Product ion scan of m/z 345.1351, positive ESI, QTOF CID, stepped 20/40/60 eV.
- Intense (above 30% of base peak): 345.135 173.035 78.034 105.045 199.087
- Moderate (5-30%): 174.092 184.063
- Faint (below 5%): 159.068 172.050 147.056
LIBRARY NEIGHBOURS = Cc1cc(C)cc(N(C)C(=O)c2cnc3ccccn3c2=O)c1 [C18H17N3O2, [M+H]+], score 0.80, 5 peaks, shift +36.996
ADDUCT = [M+H]+
CANDIDATE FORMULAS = C12H18ClFN8O (+0.6 ppm), C20H16N4O2 (+1.4 ppm), C10H23ClFN6O2P (-4.2 ppm), C9H18F2N6O6 (+6.5 ppm); 74 CHNOPSFCl formulas within 10 ppm
FORMULA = C20H16N4O2
FRAGMENTS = 199.087 C12H11N2O+; 184.063 C11H8N2O+; 173.035 C9H5N2O2+
GROUPS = amide; benzene ring; pyridine; pyrimidine
SMILES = CCc1cc(NC(=O)c2cnc3ccccn3c2=O)c2ccccc2n1
